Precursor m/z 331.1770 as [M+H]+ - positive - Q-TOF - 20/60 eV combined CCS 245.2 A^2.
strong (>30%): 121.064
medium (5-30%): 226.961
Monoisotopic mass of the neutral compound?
330.1692
Possible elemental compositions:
C9H24ClFN8O2 (+0.7 ppm), C17H22N4O3 (+1.6 ppm), C16H26O7 (+5.7 ppm), C9H27ClN8OS (-6.0 ppm), C17H27FO3S (+9.8 ppm); 39 CHNOPSFCl formulas within 10 ppm
Which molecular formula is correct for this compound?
C17H22N4O3
Write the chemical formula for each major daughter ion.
121.064 C8H9O+
Assigned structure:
COc1cccc(COCC(=O)N2CCCC(n3cncn3)C2)c1
